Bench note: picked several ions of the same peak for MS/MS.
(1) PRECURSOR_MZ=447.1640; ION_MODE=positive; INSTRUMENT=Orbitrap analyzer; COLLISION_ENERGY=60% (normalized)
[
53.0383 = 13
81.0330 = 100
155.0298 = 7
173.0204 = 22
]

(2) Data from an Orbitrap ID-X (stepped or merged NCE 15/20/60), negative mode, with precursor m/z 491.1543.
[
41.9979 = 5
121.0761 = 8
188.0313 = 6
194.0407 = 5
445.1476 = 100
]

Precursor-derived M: 446.1567 from 447.1640 as [M+H]+, 446.1561 from 491.1543 as [M+HCOO]-.
{"formula": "C22H21F3N4O3", "fragments": "from the [M+H]+ precursor, 173.0204 C8H4F3O+; 155.0298 C8H5F2O+; 81.0330 C5H5O+; 53.0383 C4H5+", "smiles": "O=C(NCc1ccco1)c1cc(C2CCN(C(=O)c3cccc(C(F)(F)F)c3)CC2)[nH]n1"}
